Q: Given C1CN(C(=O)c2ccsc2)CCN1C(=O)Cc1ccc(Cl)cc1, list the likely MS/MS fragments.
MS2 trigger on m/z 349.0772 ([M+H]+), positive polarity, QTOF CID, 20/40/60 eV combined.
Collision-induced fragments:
82.995[58] "C4H3S+"
110.990[1000] "C5H3OS+"
125.016[152] "C7H6Cl+"
197.075[121]
349.078[70] "C17H18ClN2O2S+"
